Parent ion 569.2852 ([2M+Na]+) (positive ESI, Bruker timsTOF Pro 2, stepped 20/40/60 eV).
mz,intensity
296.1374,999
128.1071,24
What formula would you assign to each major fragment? 296.1374 C15H19N3NaO2+. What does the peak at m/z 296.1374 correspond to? C15H19N3NaO2+. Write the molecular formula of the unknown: C15H19N3O2. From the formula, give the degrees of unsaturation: 8. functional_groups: tertiary amine; benzene ring. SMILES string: C(c1nnc(-c2ccccc2)o1)N(C)CC1CCCO1.
